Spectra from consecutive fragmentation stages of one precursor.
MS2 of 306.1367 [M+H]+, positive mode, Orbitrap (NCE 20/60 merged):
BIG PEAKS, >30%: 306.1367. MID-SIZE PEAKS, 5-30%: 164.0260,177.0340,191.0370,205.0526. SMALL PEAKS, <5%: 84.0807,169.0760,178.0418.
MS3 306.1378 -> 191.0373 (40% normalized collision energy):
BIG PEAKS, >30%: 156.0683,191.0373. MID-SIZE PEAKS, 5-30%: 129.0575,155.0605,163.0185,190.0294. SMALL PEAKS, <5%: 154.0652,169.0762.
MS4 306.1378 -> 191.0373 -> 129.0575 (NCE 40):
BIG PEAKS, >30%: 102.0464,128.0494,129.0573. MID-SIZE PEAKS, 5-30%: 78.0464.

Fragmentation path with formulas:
C16H21ClN3O+ -(C6H13NO)-> C10H8ClN2+ -(CHClN)-> C9H7N+
formula: C16H20ClN3O
smiles: OCCCN1CCN(c2ccnc3cc(Cl)ccc23)CC1
name: 3-[4-(7-chloro-4-quinolinyl)-1-piperazinyl]-1-propanol
